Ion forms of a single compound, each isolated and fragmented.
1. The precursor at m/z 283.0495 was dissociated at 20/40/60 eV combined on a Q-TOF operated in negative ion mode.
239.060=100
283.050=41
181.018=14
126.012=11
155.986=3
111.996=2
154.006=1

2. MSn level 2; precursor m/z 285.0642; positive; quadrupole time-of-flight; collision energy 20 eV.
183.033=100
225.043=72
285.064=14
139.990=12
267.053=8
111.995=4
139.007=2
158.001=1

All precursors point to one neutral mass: 284.0568 from 283.0495 as [M-H]-, 284.0569 from 285.0642 as [M+H]+.
Q: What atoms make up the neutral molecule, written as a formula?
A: C12H13ClN2O4
Q: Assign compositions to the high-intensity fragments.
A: from the [M-H]- precursor, 239.060 C11H12ClN2O2-; 181.018 C8H6ClN2O-
Q: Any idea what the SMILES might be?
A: O=C(O)CC1COCCN1C(=O)c1ccc(Cl)cn1
Q: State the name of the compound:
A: 2-[4-(5-chloropyridine-2-carbonyl)morpholin-3-yl]acetic acid
